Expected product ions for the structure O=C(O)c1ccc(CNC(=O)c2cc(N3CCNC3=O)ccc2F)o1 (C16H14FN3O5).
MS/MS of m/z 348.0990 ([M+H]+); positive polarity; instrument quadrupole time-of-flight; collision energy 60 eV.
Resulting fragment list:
"69.035","16";
"79.019","99";
"97.029","41";
"109.045","73";
"123.050","48";
"124.021","18";
"125.023","61";
"136.056","44";
"151.035","16";
"151.067","19";
"179.062","100";
"207.057","31"
